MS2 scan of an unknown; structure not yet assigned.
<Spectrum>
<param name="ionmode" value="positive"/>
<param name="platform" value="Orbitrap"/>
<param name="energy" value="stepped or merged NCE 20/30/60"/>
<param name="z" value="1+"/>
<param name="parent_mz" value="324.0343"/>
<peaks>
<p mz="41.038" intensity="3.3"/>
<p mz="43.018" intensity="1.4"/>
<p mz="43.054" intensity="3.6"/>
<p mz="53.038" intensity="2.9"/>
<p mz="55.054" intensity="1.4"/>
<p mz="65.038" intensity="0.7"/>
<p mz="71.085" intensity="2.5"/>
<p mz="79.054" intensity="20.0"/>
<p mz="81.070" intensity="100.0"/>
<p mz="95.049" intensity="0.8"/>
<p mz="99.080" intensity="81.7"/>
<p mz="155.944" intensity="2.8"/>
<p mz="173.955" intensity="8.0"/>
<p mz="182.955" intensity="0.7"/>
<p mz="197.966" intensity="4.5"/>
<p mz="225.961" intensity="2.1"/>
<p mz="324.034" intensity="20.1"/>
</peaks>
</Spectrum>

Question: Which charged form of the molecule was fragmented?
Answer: [M+H]+
Question: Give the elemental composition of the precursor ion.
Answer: C13H15BrN3O2+
Question: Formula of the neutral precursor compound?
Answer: C13H14BrN3O2
Question: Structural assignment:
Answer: CC1(C)CCC(c2nc(-c3ccc(Br)cn3)no2)O1
